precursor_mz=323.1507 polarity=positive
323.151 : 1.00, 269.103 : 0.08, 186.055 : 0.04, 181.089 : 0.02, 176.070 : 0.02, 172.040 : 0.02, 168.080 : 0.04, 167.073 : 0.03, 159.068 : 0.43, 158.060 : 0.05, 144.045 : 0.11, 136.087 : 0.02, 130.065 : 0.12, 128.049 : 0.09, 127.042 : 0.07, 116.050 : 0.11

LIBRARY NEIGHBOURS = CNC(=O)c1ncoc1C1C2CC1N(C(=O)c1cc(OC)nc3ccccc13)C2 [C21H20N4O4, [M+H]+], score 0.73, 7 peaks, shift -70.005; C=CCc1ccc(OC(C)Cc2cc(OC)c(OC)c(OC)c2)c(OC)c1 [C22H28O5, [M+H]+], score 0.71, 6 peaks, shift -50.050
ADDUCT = [M+H]+
FORMULA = C18H18N4O2
SMILES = COc1cc(C(=O)Nc2cnn(CC3CC3)c2)c2ccccc2n1
NAME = N-[1-(cyclopropylmethyl)-1H-pyrazol-4-yl]-2-methoxyquinoline-4-carboxamide
INSTRUMENT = Bruker timsTOF Pro 2
COLLISION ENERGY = stepped 20/40/60 eV
CCS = 174.6
